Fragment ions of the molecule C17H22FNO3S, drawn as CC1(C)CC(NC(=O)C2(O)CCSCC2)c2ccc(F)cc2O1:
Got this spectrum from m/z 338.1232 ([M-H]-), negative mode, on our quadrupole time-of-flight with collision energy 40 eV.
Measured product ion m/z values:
111.025 12
115.023 3
136.021 14
138.036 100
160.043 6
177.072 4
282.062 9
CCS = 182.1
